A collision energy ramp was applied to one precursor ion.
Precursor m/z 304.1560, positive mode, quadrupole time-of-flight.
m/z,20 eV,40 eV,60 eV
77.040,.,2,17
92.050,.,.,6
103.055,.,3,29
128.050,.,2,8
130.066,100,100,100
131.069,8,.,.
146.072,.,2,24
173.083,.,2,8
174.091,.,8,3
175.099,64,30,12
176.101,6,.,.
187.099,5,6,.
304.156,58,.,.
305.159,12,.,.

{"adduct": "[M+H]+", "fragments": "175.099 C9H11N4+, 146.072 C8H8N3+, 130.066 C9H8N+, 77.040 C6H5+", "formula": "C18H17N5", "smiles": "Cn1cnnc1-c1cccc(NCc2cccc3cc[nH]c23)c1"}
